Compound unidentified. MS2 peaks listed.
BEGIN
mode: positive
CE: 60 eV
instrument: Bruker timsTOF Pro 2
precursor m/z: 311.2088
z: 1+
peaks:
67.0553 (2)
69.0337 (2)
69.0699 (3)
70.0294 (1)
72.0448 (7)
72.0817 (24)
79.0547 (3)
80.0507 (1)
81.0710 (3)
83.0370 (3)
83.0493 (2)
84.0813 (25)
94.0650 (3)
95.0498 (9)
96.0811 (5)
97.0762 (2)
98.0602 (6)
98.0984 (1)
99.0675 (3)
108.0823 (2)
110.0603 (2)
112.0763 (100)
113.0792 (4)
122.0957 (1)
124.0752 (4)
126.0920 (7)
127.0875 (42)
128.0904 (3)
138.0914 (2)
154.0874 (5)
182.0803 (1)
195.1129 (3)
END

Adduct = [M+H]+
Formula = C15H26N4O3
Smiles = CC1C(=O)N(CCN(C)C)CN1C(=O)C1(C)CCC(=O)NC1
